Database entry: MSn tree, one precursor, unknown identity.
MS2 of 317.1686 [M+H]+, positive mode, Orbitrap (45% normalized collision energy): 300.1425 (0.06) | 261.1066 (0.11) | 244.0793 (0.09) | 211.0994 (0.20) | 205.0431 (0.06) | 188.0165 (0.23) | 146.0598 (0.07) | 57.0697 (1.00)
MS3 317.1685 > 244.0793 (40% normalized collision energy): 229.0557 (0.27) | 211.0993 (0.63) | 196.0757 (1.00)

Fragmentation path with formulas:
C18H25N2OS+ -(C4H11N)-> C14H14NOS+
Q: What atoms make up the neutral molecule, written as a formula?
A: C18H24N2OS
Q: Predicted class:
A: Benzene and substituted derivatives / Phenylpropanes
Q: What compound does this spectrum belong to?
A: Tyrphostin AG 879
Q: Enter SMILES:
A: CC(C)(C)c1cc(C=C(C#N)C(N)=S)cc(C(C)(C)C)c1O
